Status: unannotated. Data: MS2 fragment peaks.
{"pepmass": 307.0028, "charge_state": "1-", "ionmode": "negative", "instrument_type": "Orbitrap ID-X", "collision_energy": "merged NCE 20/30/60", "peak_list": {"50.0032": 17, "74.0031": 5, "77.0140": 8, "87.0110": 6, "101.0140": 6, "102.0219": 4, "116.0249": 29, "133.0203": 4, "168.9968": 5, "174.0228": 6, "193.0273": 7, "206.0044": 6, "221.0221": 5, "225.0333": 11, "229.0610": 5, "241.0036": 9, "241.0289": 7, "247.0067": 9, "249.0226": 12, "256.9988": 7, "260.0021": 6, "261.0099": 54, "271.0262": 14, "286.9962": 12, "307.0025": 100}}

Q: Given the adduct [M-H]-, what is the neutral mass? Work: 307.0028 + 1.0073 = 308.0101 Da.
Tolerance 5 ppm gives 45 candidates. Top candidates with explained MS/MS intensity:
C8H4F4N6OS -0.9 ppm, 52%
C7H7Cl2FN8O -1.0 ppm, 51%
C11H6FN4O4P -3.2 ppm, 79%
C12H6ClFN4O3 -3.8 ppm, 90%
Checked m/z 271.0262 again - fits C12H4FN4O3- under C12H6ClFN4O3, nothing fits under C11H6FN4O4P.
Formula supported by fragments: C12H6ClFN4O3, -3.8 ppm, RDBE 11.
Product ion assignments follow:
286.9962 C12H4ClN4O3-, loss of hydrogen fluoride (FH)
271.0262 C12H4FN4O3-, loss of hydrogen chloride (ClH)
261.0099 C12H5ClFN3O-, loss of a nitro radical (NO2)
247.0067 C12H5ClFN2O-, loss of N2O2
241.0289 C12H4FN3O2-, loss of ClHNO
225.0333 C12H4FN3O-, loss of ClHNO2
116.0249 C6H2N3-, loss of C6H3ClFNO3
Matched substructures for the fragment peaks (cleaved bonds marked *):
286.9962 *c1cc(Cl)cc(Nc2ccc3nonc3c2[N+](=O)[O-])c1
271.0262 *c1cc(F)cc(Nc2ccc3nonc3c2[N+](=O)[O-])c1
261.0099 *c1c(Nc2cc(F)cc(Cl)c2)ccc2nonc12
225.0333 *c1cc(F)cc(Nc2ccc3nonc3c2*)c1
This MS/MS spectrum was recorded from O=[N+]([O-])c1c(Nc2cc(F)cc(Cl)c2)ccc2nonc12, which has the formula C12H6ClFN4O3.
Chemical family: Organoheterocyclic compounds / Benzoxadiazoles
